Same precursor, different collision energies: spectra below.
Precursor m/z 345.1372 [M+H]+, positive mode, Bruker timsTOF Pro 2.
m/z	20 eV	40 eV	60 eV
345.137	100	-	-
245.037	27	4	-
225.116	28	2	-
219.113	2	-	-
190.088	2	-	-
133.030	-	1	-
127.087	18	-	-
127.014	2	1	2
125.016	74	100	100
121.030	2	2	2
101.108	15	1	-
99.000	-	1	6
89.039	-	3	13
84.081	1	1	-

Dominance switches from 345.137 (C19H22ClN2O2+) to 125.016 (C7H6Cl+) across the collision energy range.
Fragments	245.037 C14H10ClO2+; 127.087 C6H11N2O+; 125.016 C7H6Cl+; 101.108 C5H13N2+; 89.039 C7H5+
Formula	C19H21ClN2O2
Name	1-(1-{2-[(2-chlorophenyl)methoxy]benzoyl}pyrrolidin-3-yl)methanamine
Smiles	NCC1CCN(C(=O)c2ccccc2OCc2ccccc2Cl)C1
